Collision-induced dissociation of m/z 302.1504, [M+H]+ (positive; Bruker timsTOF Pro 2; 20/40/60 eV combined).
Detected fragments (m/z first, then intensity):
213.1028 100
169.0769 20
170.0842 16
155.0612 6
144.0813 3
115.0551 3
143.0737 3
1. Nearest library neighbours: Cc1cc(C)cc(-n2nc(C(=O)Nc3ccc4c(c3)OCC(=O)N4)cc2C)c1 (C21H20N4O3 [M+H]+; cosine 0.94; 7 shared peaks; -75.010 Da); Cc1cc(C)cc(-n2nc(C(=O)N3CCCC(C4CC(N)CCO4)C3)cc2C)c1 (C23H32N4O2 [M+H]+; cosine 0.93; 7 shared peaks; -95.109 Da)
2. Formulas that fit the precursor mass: C16H19N3O3 (+1.6 ppm), C11H19F4N3O2 (+5.9 ppm), C16H19F4N (-7.4 ppm); 31 CHNOPSFCl formulas within 10 ppm
3. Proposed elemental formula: C16H19N3O3
4. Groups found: ester; amide; benzene ring; pyrazole
5. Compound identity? 1-carbamoylethyl 1-(3,5-dimethylphenyl)-5-methyl-1H-pyrazole-3-carboxylate
6. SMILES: Cc1cc(C)cc(-n2nc(C(=O)OC(C)C(N)=O)cc2C)c1
